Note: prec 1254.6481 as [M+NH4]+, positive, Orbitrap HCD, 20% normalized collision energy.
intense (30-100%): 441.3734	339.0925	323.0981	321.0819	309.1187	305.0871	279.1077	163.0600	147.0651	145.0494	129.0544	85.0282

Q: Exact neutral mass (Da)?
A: 1236.6139
Q: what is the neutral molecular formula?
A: C59H96O27
Q: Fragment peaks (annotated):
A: 441.3734 C30H49O2+; 321.0819 C12H17O10+; 309.1187 C12H21O9+; 305.0871 C12H17O9+; 163.0600 C6H11O5+
Q: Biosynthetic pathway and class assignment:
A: Terpenoids; Triterpenoids
Q: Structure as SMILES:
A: CC1OC(OC2C(OC3C(O)C(C(=O)O)OC(OC4CCC5(C)C(CCC6(C)C5CCC57OCC8(CCC(C)(C)CC85)C(O)CC67C)C4(C)C)C3OC3OC(CO)C(OC4OCC(O)C(O)C4O)C(O)C3O)OC(CO)C(O)C2O)C(O)C(O)C1O
Q: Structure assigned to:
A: Primulic acid 2
